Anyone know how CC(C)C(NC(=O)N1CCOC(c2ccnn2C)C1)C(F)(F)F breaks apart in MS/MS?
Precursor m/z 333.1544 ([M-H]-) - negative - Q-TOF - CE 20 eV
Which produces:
66.0353 2 C4H4N-
81.0458 2 C4H5N2-
84.0458 42 C4H6NO-
123.0566 14 C6H7N2O-
136.0883 23 C7H10N3-
166.0985 100 C8H12N3O-
333.1547 36 C14H20F3N4O2-
Collision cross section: 171.0
